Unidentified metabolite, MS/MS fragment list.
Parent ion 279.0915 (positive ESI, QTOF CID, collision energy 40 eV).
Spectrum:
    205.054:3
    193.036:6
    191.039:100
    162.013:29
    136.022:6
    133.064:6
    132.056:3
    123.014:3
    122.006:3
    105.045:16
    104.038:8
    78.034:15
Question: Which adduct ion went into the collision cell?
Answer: [M+H]+
Question: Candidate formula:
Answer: C12H14N4O2S
Question: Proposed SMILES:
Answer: CCCN(CC(=O)O)c1nnc(-c2ccccn2)s1
